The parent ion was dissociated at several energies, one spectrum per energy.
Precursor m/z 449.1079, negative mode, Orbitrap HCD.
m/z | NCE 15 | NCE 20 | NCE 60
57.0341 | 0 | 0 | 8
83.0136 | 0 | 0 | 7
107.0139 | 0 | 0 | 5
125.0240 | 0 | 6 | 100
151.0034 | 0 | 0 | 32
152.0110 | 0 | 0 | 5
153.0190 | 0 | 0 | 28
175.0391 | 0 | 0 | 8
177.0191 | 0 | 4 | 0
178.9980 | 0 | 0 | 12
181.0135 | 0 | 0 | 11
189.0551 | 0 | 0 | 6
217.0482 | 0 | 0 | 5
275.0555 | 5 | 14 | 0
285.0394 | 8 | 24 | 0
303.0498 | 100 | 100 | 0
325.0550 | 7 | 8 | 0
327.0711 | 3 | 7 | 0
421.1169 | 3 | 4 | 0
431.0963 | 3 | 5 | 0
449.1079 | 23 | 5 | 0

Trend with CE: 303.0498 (C15H11O7-) dominant early, 125.0240 (C6H5O3-) dominant late.
1. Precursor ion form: [M-H]-
2. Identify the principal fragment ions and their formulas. 303.0498 C15H11O7-, 285.0394 C15H9O6-, 275.0555 C14H11O6-, 181.0135 C8H5O5-, 178.9980 C8H3O5-, 153.0190 C7H5O4-, 151.0034 C7H3O4-, 125.0240 C6H5O3-
3. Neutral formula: C21H22O11
4. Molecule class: Flavonoid glycosides
5. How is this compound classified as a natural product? Shikimates and Phenylpropanoids > Flavonoids > Dihydroflavonols
6. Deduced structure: CC1OC(Oc2cc(O)c3c(c2)OC(c2ccc(O)c(O)c2)C(O)C3=O)C(O)C(O)C1O
7. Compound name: Taxifolin 7-O-rhamnoside
